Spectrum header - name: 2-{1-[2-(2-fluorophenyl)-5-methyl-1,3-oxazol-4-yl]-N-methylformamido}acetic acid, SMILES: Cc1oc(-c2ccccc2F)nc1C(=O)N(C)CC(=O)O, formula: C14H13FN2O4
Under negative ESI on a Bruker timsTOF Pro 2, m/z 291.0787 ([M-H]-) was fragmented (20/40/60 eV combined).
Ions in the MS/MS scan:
95.029 [4%]
101.036 [5%]
121.047 [22%]
149.042 [17%]
155.037 [3%]
156.048 [10%]
158.061 [7%]
175.045 [6%]
176.051 [4%]
184.079 [3%]
190.067 [6%]
197.035 [24%]
199.086 [14%]
212.060 [45%]
219.095 [5%]
227.083 [14%]
232.066 [5%]
232.086 [8%]
247.089 [100%]
291.079 [75%]
